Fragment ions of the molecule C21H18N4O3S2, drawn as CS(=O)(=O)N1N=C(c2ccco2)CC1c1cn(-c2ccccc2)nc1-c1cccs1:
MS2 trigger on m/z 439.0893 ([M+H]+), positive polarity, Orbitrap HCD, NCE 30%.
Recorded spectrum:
81.0331 3
104.0491 3 [C7H6N+]
135.0550 5 [C7H7N2O+]
196.0753 6
213.0335 3
221.0712 3
227.0637 12 [C13H11N2S+]
255.0583 2
299.1182 100
303.0953 10
317.0750 2
327.1238 3
331.0900 38 [C20H15N2OS+]
332.0978 3
360.1038 92 [C20H16N4OS+]
439.0896 10 [C21H19N4O3S2+]
